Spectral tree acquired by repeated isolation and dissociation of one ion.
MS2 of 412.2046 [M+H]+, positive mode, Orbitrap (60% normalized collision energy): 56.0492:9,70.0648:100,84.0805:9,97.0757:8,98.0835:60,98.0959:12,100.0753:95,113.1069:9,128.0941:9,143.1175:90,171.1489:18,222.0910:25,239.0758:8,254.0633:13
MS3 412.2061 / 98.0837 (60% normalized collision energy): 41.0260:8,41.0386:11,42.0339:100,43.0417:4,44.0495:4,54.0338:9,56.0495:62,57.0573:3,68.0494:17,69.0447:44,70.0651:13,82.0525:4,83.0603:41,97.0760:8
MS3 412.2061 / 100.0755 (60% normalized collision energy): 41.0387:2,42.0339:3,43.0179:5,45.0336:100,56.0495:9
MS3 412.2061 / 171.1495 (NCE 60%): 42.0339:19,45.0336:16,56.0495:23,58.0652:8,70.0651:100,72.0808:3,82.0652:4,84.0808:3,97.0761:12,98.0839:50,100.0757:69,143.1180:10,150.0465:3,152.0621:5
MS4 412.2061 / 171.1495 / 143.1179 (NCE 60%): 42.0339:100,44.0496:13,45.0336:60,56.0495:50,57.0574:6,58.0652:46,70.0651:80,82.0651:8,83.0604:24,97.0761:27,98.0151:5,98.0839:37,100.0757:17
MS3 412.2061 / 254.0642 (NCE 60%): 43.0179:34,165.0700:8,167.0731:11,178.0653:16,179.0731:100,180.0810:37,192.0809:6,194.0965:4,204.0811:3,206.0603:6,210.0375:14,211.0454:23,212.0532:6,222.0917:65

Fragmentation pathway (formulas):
C23H30N3O2S+, minus C18H20NO2S gives C5H10N2+
C23H30N3O2S+, minus C18H20N2OS gives C5H10NO+
C23H30N3O2S+, minus C14H11NOS gives C9H19N2O+, minus C2H4 gives C7H15N2O+
C23H30N3O2S+, minus C8H18N2O gives C15H12NOS+
1. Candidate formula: C23H29N3O2S
2. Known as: Acetophenazine
3. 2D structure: CC(=O)c1ccc2c(c1)N(CCCN1CCN(CCO)CC1)c1ccccc1S2
